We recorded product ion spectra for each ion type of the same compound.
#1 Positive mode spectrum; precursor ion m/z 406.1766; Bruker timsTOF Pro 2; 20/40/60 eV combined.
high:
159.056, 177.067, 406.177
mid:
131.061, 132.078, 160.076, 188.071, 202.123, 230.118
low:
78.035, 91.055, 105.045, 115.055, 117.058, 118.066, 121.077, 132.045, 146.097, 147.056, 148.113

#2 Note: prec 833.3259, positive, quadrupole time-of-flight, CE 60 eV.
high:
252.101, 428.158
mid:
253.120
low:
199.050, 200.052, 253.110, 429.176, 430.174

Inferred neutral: 405.1693 from 406.1766 as [M+H]+; 405.1683 from 833.3259 as [2M+Na]+
Which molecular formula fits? C23H23N3O4. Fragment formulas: from the [M+H]+ precursor, 202.123 C13H16NO+; 188.071 C11H10NO2+; 177.067 C9H9N2O2+; 159.056 C9H7N2O+; 131.061 C8H7N2+. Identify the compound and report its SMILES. CC(C)c1ccc(N2CCC(C(=O)OCc3cc(=O)n4ccccc4n3)C2=O)cc1.
